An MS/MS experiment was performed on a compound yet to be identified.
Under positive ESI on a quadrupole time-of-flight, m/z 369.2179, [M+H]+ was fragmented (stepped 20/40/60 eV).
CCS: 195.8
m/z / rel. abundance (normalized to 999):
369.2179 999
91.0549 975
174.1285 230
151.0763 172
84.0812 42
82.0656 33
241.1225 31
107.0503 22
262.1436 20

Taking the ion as [M+H]+, the neutral mass is 369.2179 - 1.0073 = 368.2106 Da.
There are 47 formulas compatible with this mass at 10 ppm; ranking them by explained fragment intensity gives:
C22H28N2O3 +1.7 ppm, 100%
C17H29ClN6O +4.0 ppm, 100%
C16H29N6O2P +4.5 ppm, 100%
Equal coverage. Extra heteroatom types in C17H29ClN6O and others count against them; C22H28N2O3 stands (+1.7 ppm, RDBE 10).
Diagnostic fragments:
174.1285 C12H16N+, loss of C10H13NO3
151.0763 C9H11O2+, loss of C13H18N2O
91.0549 C7H7+, loss of C15H22N2O3; benzyl/tropylium
84.0812 C5H10N+, loss of C17H19NO3; tetrahydropyridinium (piperidine type)
82.0656 C5H8N+, loss of C17H21NO3
Suggested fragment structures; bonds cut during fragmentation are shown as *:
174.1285 *C1CCN(Cc2ccccc2)CC1
151.0763 *Cc1ccc(OC)c(OC)c1
91.0549 *Cc1ccccc1
84.0812 *C1CCN(*)CC1
The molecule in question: N-(1-benzylpiperidin-4-yl)-2-(3,4-dimethoxyphenyl)acetamide (C22H28N2O3), SMILES COc1ccc(CC(=O)NC2CCN(Cc3ccccc3)CC2)cc1OC.
